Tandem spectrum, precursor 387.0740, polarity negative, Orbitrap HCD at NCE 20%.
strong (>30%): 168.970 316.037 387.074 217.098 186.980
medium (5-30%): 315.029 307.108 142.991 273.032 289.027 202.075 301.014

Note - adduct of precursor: [M-H]-. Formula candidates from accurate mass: C13H18ClN6O4P (-0.7 ppm), C19H17ClN2O5 (-3.4 ppm), C13H22Cl2F4O4 (-4.8 ppm); 99 CHNOPSFCl formulas within 5 ppm. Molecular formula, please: C19H17ClN2O5. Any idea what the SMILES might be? CCNC(=O)c1noc(-c2cc(Cl)c(O)cc2O)c1-c1ccc(OC)cc1.
